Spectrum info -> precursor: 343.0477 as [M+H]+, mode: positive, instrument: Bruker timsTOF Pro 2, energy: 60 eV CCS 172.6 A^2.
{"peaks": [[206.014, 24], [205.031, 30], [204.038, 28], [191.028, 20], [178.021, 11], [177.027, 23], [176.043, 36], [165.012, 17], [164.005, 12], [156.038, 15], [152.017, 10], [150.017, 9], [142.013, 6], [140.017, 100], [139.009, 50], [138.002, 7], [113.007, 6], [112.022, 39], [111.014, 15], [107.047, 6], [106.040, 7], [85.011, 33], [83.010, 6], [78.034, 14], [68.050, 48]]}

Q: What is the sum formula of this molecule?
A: C13H9F3N4O2S
Q: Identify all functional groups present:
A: thiophene, pyrimidine, trifluoromethyl
Q: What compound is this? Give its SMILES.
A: Cc1csc2nc(-c3cnc(OCC(F)(F)F)cn3)[nH]c(=O)c12
